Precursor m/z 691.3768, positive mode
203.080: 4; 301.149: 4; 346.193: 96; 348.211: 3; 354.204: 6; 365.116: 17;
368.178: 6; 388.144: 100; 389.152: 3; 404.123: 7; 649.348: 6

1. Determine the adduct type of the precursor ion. [2M+H]+
2. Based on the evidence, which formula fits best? C19H24FN3O2
3. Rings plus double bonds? 9
4. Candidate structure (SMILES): CC(C)n1cc(C(=O)N2CCC(O)(Cc3cccc(F)c3)CC2)cn1
5. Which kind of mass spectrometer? Bruker timsTOF Pro 2
6. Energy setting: 20 eV
7. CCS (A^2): 262.4
